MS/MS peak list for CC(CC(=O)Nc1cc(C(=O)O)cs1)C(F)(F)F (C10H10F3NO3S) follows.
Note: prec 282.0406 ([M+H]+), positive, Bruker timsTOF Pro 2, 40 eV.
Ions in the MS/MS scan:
strong (>30%): 67.042 91.036 100.022 126.001 144.012
medium (5-30%): 71.030 98.990 139.036
Collision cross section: 157.8
